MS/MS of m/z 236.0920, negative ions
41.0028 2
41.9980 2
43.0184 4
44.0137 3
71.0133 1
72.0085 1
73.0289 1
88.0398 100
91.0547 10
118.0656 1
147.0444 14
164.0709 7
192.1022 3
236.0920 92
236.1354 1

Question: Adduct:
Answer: [M-H]-
Question: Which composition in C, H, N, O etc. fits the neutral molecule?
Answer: C12H15NO4
Question: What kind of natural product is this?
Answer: Amino acids and Peptides; Small peptides
Question: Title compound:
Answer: N-lactoyl-phenylalanine
Question: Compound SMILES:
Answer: CC(O)C(=O)NC(Cc1ccccc1)C(=O)O
Question: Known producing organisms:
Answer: Mus musculus, Homo sapiens and others
Question: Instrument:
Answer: Orbitrap ID-X
Question: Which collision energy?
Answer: stepped or merged NCE 20/30/60
